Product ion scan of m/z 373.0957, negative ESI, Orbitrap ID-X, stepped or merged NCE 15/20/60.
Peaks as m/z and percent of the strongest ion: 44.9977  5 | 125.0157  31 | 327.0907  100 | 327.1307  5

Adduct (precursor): [M+HCOO]-. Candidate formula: C18H17ClN2O2. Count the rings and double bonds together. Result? 11. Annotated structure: c1(Cl)ccc(CC(=O)Nc2ccc3c(c2)N(C(C)=O)CC3)cc1.
